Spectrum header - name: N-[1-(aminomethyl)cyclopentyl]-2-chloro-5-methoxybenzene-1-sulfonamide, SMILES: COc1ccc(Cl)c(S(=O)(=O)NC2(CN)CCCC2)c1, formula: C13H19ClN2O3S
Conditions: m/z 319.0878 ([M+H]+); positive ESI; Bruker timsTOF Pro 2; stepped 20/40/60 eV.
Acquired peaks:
319.0884 6
98.0972 100
81.0705 28
79.0545 8
